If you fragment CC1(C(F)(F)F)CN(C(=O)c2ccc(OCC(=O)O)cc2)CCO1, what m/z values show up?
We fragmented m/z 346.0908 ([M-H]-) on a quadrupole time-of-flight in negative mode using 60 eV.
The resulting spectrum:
major [30-100%]: 92.0264 [C6H4O-],93.0340 [C6H5O-],98.0603 [C5H8NO-],288.0853 [C13H13F3NO3-] | moderate [5-30%]: 98.0405,119.0138 [C7H3O2-],120.0221 [C7H4O2-],121.0301,134.0370 [C8H6O2-],148.0422,176.0714 [C10H10NO2-],218.0832 | minor [0-5%]: 68.9949 [CF3-],103.0200,107.0488 [C7H7O-],119.0508,132.0449 [C8H6NO-],139.0199,160.0384 [C7H5F3N-]
CCS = 183.8
